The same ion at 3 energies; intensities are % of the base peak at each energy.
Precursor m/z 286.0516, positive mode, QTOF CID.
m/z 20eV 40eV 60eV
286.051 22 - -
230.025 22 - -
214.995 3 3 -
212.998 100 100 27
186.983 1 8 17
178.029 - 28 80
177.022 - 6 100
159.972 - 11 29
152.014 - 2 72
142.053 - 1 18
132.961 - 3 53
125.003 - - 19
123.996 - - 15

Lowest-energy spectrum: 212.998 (C9H7Cl2N2+) on top. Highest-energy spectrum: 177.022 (C9H6ClN2+) on top.
Adduct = [M+H]+
Fragments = 230.025 C9H10Cl2N3+, 212.998 C9H7Cl2N2+, 186.983 C7H5Cl2N2+, 177.022 C9H6ClN2+, 142.053 C9H6N2+
Formula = C12H13Cl2N3O
Smiles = C(C)C(=O)NC(C)c1nc2cc(Cl)c(Cl)cc2[nH]1
